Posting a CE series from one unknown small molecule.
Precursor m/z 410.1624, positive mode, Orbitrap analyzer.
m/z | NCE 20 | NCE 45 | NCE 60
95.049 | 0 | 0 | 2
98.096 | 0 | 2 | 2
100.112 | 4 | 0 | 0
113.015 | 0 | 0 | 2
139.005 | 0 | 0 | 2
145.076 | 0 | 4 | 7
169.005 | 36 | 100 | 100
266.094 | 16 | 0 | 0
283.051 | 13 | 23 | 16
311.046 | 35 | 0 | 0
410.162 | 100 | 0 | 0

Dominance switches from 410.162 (C23H25ClN3O2+) to 169.005 (C8H6ClO2+) across the collision energy range.
adduct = [M+H]+
formula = C23H24ClN3O2
smiles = COc1ccc(Cl)cc1C(=O)N1CCC(Cn2ccnc2-c2ccccc2)CC1
